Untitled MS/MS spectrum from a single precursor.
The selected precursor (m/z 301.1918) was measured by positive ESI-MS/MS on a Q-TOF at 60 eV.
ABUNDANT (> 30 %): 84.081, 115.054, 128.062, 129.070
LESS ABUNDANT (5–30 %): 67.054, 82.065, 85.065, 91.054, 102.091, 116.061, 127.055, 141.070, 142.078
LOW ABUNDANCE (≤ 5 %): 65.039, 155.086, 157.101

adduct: [M+H]+
formula: C18H24N2O2
smiles: O=C(NCC1CC12CCc1ccccc12)N1CCCC1CO
name: (2R)-N-({2',3'-dihydrospiro[cyclopropane-1,1'-inden]-3-yl}methyl)-2-(hydroxymethyl)pyrrolidine-1-carboxamide
